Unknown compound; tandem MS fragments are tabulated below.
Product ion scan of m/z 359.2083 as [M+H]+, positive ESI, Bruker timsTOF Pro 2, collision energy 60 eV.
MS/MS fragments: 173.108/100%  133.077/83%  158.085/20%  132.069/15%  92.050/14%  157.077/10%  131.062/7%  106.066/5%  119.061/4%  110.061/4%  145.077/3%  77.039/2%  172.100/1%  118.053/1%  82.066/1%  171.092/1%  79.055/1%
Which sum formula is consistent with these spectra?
C19H26N4O3
Putative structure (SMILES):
COCCN1CC(C(=O)NC(C)(C)c2nc3ccccc3n2C)CC1=O
Any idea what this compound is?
1-(2-methoxyethyl)-N-[2-(1-methyl-1H-1,3-benzodiazol-2-yl)propan-2-yl]-5-oxopyrrolidine-3-carboxamide
